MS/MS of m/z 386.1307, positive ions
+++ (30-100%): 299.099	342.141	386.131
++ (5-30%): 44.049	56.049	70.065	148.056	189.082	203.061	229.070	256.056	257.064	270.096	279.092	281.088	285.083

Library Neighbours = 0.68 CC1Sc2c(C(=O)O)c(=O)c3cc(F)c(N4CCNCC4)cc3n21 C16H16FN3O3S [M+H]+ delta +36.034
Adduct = [M+H]+
Neutral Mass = 385.1238
Candidate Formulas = C20H17F2N3O3 (-1.0 ppm), C14H27NO7S2 (+1.4 ppm), C20H20ClF4N (+3.6 ppm), C12H24N3O9P (-4.1 ppm), C18H17ClFN7 (+4.2 ppm); 61 CHNOPSFCl formulas within 5 ppm
Formula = C20H17F2N3O3
Class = Phenylquinolines
Groups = carboxylic acid; secondary amine; aniline nitrogen; benzene ring; pyridine; piperazine; aryl fluoride
Smiles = O=C(O)c1cn(-c2ccc(F)cc2)c2cc(N3CCNCC3)c(F)cc2c1=O
Name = Sarafloxacin
Instrument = Orbitrap ID-X
Collision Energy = NCE 20/30/60 merged
